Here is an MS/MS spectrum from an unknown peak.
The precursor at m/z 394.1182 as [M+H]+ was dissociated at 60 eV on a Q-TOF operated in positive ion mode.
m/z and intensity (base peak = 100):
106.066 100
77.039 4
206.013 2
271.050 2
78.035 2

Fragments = 106.066 C7H8N+; 77.039 C6H5+
Diagnostic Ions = 77.039 = phenyl
Formula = C19H16ClN7O
Rdbe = 15
Smiles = c1(Cl)cccc(-n2ncc(C(=O)Nc3ccn(CCc4ccncc4)n3)n2)c1
